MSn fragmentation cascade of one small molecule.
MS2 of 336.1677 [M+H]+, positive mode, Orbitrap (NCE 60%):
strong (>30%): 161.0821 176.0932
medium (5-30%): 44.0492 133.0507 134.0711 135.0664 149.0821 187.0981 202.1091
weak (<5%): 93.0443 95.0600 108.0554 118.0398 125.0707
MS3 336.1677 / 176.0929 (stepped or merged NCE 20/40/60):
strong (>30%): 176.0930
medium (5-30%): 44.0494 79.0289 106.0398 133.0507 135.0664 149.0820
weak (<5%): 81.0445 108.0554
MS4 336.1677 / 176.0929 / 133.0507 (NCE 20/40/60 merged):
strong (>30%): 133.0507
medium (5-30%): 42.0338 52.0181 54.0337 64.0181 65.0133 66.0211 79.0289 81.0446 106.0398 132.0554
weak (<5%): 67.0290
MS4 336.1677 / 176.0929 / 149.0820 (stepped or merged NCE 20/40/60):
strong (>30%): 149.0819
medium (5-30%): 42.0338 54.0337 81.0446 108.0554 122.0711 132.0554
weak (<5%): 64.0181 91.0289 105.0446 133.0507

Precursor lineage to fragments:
C16H18N9+, minus C8H8N4 gives C8H10N5+, minus C2H5N gives C6H5N4+
C16H18N9+, minus C8H8N4 gives C8H10N5+, minus CHN gives C7H9N4+
Candidate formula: C16H17N9. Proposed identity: 9-methyl-6-(4-{pyrazolo[1,5-a]pyrimidin-5-yl}piperazin-1-yl)-9H-purine. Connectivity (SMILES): Cn1cnc2c(N3CCN(c4ccn5nccc5n4)CC3)ncnc21.
